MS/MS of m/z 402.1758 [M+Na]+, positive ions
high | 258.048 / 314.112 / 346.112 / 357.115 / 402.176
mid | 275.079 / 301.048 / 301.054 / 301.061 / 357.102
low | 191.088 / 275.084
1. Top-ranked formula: C17H25N5O5
2. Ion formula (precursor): C17H25N5NaO5+
3. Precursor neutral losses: C2H7N (dimethylamine or ethylamine) to 357.115, C4H8 (butene) to 346.112
4. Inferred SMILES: CCNC(=O)NC(=O)Cn1nc2c(cc1=O)CN(C(=O)OC(C)(C)C)CC2
5. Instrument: Bruker timsTOF Pro 2
6. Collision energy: 20 eV
7. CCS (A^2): 206.0
